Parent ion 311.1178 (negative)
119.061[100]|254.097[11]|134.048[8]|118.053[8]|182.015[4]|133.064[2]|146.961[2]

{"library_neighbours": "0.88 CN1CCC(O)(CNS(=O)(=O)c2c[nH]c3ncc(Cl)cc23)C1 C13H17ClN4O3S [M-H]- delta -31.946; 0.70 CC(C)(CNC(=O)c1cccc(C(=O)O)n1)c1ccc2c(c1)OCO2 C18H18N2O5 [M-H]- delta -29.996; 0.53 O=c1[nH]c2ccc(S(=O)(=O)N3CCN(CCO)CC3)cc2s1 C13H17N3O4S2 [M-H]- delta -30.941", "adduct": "[M-H]-", "formula": "C13H20N4O3S", "smiles": "CCC(C)NS(=O)(=O)c1c(C)[nH]c(C)c1-c1nnc(C)o1", "name": "N-(BUTAN-2-YL)-2,5-DIMETHYL-4-(5-METHYL-1,3,4-OXADIAZOL-2-YL)-1H-PYRROLE-3-SULFONAMIDE", "instrument": "Orbitrap ID-X", "collision_energy": "NCE 60%"}
